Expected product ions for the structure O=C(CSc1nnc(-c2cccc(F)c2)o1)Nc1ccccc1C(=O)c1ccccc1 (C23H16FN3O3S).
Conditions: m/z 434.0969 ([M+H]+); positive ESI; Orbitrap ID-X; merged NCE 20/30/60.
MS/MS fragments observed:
123.0236:999,
177.0457:707,
356.1193:395,
238.0863:326,
91.0538:276,
252.0478:275,
416.0867:254,
105.0331:221
